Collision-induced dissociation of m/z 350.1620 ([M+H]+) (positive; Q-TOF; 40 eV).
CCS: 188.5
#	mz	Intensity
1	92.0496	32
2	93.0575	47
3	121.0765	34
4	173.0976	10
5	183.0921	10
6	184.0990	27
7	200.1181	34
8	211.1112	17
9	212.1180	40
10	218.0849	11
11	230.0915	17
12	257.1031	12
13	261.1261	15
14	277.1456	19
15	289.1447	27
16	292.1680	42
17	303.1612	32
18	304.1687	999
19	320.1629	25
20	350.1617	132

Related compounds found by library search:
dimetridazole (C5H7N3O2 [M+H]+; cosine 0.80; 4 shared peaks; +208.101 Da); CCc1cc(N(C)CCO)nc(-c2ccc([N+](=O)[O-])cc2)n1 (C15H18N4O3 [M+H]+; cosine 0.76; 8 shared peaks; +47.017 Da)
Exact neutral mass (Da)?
349.1539
Assigned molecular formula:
C19H19N5O2
Parent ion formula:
C19H20N5O2+
SMILES:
CCc1cc(N(C)Cc2ccccn2)nc(-c2ccc([N+](=O)[O-])cc2)n1
Which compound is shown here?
6-ethyl-N-methyl-2-(4-nitrophenyl)-N-[(pyridin-2-yl)methyl]pyrimidin-4-amine
